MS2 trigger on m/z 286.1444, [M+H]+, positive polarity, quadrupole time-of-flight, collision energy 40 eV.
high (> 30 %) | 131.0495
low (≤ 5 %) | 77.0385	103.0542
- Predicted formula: C17H19NO3
- Assign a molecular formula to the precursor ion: C17H20NO3+
- List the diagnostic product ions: 77.0385 = phenyl
- SMILES: C1N(Cc2cc3ccccc3o2)CC2CCCC12C(=O)O
- What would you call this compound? (3aS,6aR)-2-[(1-benzofuran-2-yl)methyl]-octahydrocyclopenta[c]pyrrole-3a-carboxylic acid
